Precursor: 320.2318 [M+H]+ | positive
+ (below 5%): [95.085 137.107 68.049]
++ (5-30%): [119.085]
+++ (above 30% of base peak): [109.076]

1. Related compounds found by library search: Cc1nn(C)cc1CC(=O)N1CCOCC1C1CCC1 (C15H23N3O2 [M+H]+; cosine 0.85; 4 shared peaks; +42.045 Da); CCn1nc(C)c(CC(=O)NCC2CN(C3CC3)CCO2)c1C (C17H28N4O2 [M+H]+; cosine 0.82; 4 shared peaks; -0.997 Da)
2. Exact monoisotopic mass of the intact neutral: 319.2260
3. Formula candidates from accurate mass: C11H26FN9O (+0.3 ppm), C13H30ClN7 (-1.9 ppm), C16H28F3N3 (+3.1 ppm), C14H25N9 (+3.9 ppm), C18H29N3O2 (-4.6 ppm)
4. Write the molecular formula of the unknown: C18H29N3O2
5. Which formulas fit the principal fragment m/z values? 137.107 C8H13N2+; 119.085 C9H11+; 109.076 C6H9N2+; 95.085 C7H11+; 68.049 C4H6N+
6. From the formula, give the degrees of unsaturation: 6
7. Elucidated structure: CC(Cc1c(C)n[nH]c1C)C(=O)NC1CCCC12CCOCC2
8. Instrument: Orbitrap ID-X
9. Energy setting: NCE 60%
